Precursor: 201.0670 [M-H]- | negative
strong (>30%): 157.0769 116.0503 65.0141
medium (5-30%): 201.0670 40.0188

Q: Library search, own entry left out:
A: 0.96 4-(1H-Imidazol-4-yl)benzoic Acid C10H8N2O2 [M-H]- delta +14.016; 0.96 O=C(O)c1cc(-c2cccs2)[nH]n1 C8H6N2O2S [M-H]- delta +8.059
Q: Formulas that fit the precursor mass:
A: C11H10N2O2 (+0.2 ppm), C8H14ClF3 (+3.3 ppm), C6H13F3N2S (-4.3 ppm), C6H11ClN6 (+4.5 ppm)
Q: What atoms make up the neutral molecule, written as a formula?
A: C11H10N2O2
Q: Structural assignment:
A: O=C(O)c1cc(Cc2ccccc2)[nH]n1
Q: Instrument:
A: Orbitrap ID-X
Q: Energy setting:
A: NCE 20
